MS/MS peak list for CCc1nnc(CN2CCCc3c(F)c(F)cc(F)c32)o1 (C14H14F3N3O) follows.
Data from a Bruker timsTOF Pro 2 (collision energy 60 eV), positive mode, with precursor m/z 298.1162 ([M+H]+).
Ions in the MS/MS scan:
strong (>30%): 145.0261 [C7H4F3+] 171.0293 [C8H4F3N+] 184.0370 [C9H5F3N+]
medium (5-30%): 125.0198 [C7H3F2+] 133.0455 144.0191 152.0307 [C8H4F2N+] 158.0210 [C7H3F3N+] 160.0371 [C7H5F3N+] 164.0311 [C9H4F2N+] 166.0465 [C9H6F2N+] 172.0368 [C8H5F3N+] 180.0622 [C10H8F2N+] 200.0681 [C10H9F3N+]
weak (<5%): 153.0384 [C8H5F2N+] 179.0525
